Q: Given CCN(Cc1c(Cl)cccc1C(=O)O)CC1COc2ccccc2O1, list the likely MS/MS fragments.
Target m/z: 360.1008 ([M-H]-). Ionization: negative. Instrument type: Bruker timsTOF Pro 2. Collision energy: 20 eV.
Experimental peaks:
+++ (over 30%): 316.111 [C18H19ClNO2-], 360.099 [C19H19ClNO4-], 109.030 [C6H5O2-], 108.022
+ (up to 5%): 313.138, 135.045 [C8H7O2-]
